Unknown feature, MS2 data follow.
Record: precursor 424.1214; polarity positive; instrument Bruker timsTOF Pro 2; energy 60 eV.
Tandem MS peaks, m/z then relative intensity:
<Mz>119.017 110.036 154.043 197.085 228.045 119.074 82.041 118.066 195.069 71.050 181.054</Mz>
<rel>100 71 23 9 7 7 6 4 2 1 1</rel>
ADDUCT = [M+H]+
NEUTRAL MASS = 423.1132
PRECURSOR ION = C18H23ClN5O3S+
FRAGMENTS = 154.043 C8H9ClN+; 119.017 C4H7O2S+; 110.036 C4H4N3O+
FORMULA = C18H22ClN5O3S
RDBE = 10
GROUPS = aniline nitrogen, urea, benzene ring, piperazine, pyrazole, aryl chloride
SMILES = O=C(Nc1ccnn1C1CCS(=O)(=O)C1)N1CCN(c2cccc(Cl)c2)CC1
NAME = 4-(3-chlorophenyl)-N-[1-(1,1-dioxo-1lambda6-thiolan-3-yl)-1H-pyrazol-5-yl]piperazine-1-carboxamide
